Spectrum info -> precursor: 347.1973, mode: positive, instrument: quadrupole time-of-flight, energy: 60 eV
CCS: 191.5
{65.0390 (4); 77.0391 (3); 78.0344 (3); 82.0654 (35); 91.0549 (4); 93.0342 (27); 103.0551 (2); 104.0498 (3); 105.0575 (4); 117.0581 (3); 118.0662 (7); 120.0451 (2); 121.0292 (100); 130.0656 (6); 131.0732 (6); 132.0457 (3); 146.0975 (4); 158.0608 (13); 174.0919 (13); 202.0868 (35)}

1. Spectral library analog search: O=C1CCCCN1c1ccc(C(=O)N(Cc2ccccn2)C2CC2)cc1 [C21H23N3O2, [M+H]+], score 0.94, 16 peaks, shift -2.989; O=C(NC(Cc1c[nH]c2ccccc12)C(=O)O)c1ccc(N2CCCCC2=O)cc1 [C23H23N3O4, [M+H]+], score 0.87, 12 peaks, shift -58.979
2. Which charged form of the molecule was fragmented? [M+H]+
3. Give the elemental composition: C19H26N2O4
4. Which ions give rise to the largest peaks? 202.0868 C12H12NO2+; 121.0292 C7H5O2+; 82.0654 C5H8N+
5. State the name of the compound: methyl 4-methyl-2-{[4-(2-oxopiperidin-1-yl)phenyl]formamido}pentanoate
6. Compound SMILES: N(C(=O)c1ccc(N2CCCCC2=O)cc1)C(CC(C)C)C(=O)OC
